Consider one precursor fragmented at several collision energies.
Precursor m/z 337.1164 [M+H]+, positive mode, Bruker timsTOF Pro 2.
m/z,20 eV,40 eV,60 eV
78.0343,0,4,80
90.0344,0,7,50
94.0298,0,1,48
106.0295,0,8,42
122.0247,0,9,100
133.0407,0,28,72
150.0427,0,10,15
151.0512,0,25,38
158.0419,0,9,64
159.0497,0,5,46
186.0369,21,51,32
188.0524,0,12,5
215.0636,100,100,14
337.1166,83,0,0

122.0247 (C6H4NO2+) becomes the base peak at high energy, while 215.0636 (C9H9F2N2O2+) holds that role at low energy.
1. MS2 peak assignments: 215.0636 C9H9F2N2O2+, 188.0524 C8H8F2NO2+, 186.0369 C8H6F2NO2+, 151.0512 C7H7N2O2+, 150.0427 C7H6N2O2+, 122.0247 C6H4NO2+, 78.0343 C5H4N+
2. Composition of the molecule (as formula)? C17H15F3N2O2
3. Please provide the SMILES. O=C(c1ccc(OCC(F)F)nc1)N1CCC1c1cccc(F)c1
4. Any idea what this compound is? 2-(2,2-difluoroethoxy)-5-[2-(3-fluorophenyl)azetidine-1-carbonyl]pyridine
